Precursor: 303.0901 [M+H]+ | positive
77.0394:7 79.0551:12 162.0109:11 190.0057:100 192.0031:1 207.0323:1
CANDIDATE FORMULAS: C13H16ClFN2O3 (-1.7 ppm), C16H15ClN2O2 (+2.0 ppm), C11H20F2O3S2 (+2.1 ppm), C8H20Cl2N6S (-6.3 ppm); 55 CHNOPSFCl formulas within 10 ppm
FORMULA: C16H15ClN2O2
FRAGMENTS: 190.0057 C10H5ClNO+; 162.0109 C9H5ClN+; 79.0551 C6H7+; 77.0394 C6H5+
DIAGNOSTIC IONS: 77.0394 = phenyl
SMILES: c1(Cl)cc(C(=O)NC2C=CC(CO)C2)c2ncccc2c1
INSTRUMENT: Bruker timsTOF Pro 2
COLLISION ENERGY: 40 eV
CCS: 167.4
